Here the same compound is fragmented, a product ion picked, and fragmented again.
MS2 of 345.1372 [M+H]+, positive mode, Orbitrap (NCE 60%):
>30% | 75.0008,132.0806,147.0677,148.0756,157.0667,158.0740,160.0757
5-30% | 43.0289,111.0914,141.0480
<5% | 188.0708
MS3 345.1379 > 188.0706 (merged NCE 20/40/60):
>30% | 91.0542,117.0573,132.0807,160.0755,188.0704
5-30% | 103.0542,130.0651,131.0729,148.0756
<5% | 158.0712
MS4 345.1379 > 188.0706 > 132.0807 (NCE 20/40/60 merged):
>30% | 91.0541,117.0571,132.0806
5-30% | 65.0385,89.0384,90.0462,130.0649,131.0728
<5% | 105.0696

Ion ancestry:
C17H21N4O2S+ -(C6H11N3S)-> C11H10NO2+ -(C2O2)-> C9H10N+
What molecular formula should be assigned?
C17H20N4O2S
What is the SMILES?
CC(C)Cc1nnc(NC(=O)COc2cccc3c2ccn3C)s1
